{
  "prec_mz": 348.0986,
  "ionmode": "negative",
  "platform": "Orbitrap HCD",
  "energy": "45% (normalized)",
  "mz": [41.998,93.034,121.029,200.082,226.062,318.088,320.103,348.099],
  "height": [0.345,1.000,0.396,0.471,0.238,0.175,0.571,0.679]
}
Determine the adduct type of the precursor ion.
[M-H]-
Monoisotopic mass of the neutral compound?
349.1063
Give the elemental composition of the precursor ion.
C19H14N3O4-
What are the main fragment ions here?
320.103 C18H14N3O3-; 200.082 C11H10N3O-; 93.034 C6H5O-
Formula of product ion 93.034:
C6H5O-
What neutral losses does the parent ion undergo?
CO (carbon monoxide) to 320.103
Which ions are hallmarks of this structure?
41.998 = cyanate
Which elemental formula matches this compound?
C19H15N3O4
What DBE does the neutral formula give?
14
Functional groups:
amide, benzene ring
Canonical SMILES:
Cn1nc(-c2ccc(NC(=O)c3ccc4c(c3)OCO4)cc2)ccc1=O
